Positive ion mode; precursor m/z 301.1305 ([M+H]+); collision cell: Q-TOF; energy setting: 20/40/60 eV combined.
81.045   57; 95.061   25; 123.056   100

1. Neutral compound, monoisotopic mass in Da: 300.1222
2. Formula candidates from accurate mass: C14H24Cl2F2 (+3.0 ppm), C15H16N4O3 (+3.3 ppm), C15H16F4N2 (-5.8 ppm), C10H16F4N4O2 (+7.6 ppm), C12H20N4O3S (-8.0 ppm); 37 CHNOPSFCl formulas within 10 ppm
3. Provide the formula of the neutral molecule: C15H16N4O3
4. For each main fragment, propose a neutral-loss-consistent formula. 95.061 C5H7N2+, 81.045 C4H5N2+
5. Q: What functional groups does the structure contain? methoxy, benzene ring, imidazole
6. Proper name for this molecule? 3-(2,4-dimethoxyphenyl)-5-[2-(1H-imidazol-4-yl)ethyl]-1,2,4-oxadiazole
7. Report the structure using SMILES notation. C(Cc1c[nH]cn1)c1nc(-c2ccc(OC)cc2OC)no1
